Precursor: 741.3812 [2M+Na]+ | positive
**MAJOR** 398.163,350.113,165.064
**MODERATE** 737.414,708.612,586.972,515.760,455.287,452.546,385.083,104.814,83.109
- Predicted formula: C18H25N5O3
- RDBE: 9
- Identify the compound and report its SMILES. CCc1nnc(CC2CCC(NC(=O)c3nn4c(c3C)OCCC4)C2)o1
- Instrument: Bruker timsTOF Pro 2
- CE: 20/40/60 eV combined
- Collision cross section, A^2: 255.8
